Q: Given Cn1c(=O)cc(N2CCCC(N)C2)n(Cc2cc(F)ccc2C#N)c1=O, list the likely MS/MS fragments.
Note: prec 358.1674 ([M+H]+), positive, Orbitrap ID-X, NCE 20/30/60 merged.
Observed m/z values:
Mz 84.0806 Int 394
Mz 134.0400 Int 999
Mz 152.0506 Int 647
Mz 206.0928 Int 141
Mz 207.1004 Int 294
Mz 284.1198 Int 225
Mz 341.1409 Int 908
Mz 358.1673 Int 587
